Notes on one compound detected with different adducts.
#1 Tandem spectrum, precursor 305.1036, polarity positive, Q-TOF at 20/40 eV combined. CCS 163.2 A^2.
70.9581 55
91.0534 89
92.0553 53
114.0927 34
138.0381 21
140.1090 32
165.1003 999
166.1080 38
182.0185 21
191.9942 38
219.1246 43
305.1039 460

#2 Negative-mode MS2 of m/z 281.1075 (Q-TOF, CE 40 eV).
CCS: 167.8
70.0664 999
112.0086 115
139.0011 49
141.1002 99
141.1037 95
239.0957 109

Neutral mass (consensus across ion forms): 282.1144 from 305.1036 as [M+Na]+, 282.1148 from 281.1075 as [M-H]-
1. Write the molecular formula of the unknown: C12H18N4O2S
2. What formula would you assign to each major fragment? from the [M-H]- precursor, 239.0957 C10H15N4OS-; 141.1037 C7H13N2O-; 112.0086 C4H4N2S-; 70.0664 C4H8N-
3. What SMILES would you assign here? CC(=O)N1CCCN(C(=O)Nc2nc(C)cs2)CC1
